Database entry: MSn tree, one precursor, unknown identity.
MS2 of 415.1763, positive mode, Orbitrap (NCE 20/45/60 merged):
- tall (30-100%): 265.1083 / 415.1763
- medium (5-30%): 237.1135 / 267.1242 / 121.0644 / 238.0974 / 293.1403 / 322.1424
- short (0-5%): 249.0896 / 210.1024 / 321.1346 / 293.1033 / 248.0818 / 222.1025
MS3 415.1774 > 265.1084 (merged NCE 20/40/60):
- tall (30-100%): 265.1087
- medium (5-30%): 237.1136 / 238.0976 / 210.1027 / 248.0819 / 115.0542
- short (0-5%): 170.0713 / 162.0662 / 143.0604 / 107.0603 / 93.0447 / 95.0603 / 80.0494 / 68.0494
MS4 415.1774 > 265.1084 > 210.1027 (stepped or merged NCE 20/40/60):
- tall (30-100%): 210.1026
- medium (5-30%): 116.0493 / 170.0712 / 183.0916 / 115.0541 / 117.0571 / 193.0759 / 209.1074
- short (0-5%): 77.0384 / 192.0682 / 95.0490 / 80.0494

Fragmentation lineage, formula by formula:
C24H23N4O3+ -(C9H10O2)-> C15H13N4O+ -(C2HNO)-> C13H12N3+
- Adduct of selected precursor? [M+H]+
- So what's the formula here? C24H22N4O3
- Report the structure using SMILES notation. CC(Oc1ccccc1)C(=O)N1CCc2c(nc3cc(-c4ccccc4)[nH]n3c2=O)C1
- Name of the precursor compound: 6-(2-phenoxypropanoyl)-2-phenyl-5,6,7,8-tetrahydropyrazolo[1,5-a]pyrido[3,4-d]pyrimidin-9(1H)-one
